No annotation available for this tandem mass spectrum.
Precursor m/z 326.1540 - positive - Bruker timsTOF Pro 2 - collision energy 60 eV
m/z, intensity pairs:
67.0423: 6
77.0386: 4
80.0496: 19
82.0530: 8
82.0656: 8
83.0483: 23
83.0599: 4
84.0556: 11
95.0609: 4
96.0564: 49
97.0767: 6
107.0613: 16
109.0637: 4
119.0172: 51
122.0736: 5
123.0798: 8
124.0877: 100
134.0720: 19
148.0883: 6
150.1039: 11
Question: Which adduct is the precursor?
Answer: [M+H]+
Question: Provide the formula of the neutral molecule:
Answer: C15H23N3O3S
Question: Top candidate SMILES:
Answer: CC(C)CC(=O)Nc1cc(C2CC2)nn1C1CCS(=O)(=O)C1
